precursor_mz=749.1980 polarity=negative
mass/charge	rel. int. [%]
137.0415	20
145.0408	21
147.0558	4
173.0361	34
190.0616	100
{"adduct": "[2M-H]-", "formula": "C18H15F2N3O4", "smiles": "O=C(O)CC(NC(=O)Cn1c(=O)[nH]c2ccccc21)c1ccc(F)cc1F", "name": "3-(2,4-difluorophenyl)-3-[2-(2-oxo-2,3-dihydro-1H-1,3-benzodiazol-1-yl)acetamido]propanoic acid", "instrument": "Bruker timsTOF Pro 2", "collision_energy": "60 eV", "ccs": "247.0"}
